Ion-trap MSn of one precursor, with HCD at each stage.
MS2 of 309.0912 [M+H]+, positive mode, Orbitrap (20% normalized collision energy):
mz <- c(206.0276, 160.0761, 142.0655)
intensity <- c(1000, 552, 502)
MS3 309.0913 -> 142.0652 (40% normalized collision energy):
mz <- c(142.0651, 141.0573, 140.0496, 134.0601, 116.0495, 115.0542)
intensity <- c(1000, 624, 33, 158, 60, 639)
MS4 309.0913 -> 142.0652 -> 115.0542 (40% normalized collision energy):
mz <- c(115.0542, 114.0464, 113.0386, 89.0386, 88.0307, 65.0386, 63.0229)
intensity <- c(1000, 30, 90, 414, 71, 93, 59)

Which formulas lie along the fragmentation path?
C14H17N2O4S+ -(C4H9NO4S)-> C10H8N+ -(CHN)-> C9H7+
Identify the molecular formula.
C14H16N2O4S
Elucidated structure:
N(C)(C(C)C(=O)O)S(=O)(=O)Cc1cccc2cccnc12
